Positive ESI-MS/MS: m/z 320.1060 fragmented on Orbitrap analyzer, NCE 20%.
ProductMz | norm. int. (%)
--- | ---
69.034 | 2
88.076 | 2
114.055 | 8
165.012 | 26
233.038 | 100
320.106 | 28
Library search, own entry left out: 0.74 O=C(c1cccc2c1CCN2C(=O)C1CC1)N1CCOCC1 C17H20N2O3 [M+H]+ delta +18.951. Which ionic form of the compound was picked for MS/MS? [M+H]+. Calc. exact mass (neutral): 319.0991. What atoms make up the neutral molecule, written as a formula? C15H17N3O3S. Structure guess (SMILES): Cc1c(C(=O)N2CCOCC2)sc(NC(=O)C2CC2)c1C#N. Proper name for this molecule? N-[3-cyano-4-methyl-5-(morpholin-4-ylcarbonyl)thien-2-yl]cyclopropanecarboxamide.
